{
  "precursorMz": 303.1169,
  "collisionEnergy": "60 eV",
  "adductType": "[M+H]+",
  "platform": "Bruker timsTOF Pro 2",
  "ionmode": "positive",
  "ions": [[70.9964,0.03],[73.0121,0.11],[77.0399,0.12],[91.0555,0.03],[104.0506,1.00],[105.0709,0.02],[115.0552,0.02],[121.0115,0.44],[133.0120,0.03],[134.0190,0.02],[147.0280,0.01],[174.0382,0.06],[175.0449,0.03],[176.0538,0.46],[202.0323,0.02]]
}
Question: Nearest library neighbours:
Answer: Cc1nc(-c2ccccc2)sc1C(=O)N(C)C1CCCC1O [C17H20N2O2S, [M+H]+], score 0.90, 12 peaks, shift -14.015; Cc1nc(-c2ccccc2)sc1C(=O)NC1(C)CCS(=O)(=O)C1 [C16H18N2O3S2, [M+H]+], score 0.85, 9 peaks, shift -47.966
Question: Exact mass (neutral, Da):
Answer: 302.1089
Question: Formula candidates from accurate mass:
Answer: C10H17F3N2O5 (+2.2 ppm), C16H18N2O2S (+2.4 ppm), C14H23O3PS (-3.1 ppm), C8H22N4O4S2 (+4.6 ppm); 48 CHNOPSFCl formulas within 10 ppm
Question: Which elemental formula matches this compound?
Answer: C16H18N2O2S
Question: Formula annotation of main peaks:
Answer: 176.0538 C10H10NS+; 175.0449 C10H9NS+; 174.0382 C10H8NS+; 77.0399 C6H5+
Question: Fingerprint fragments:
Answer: 77.0399 = phenyl
Question: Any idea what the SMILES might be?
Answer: Cc1nc(-c2ccccc2)sc1C(=O)NCC1CCOC1
